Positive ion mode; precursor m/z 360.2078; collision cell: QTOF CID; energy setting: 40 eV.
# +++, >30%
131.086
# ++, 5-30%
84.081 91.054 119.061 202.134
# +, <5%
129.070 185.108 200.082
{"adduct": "[M+H]+", "formula": "C23H25N3O", "smiles": "O=C(C1CCCc2ccccc21)N1CCC(c2c[nH]c3ncccc23)CC1"}
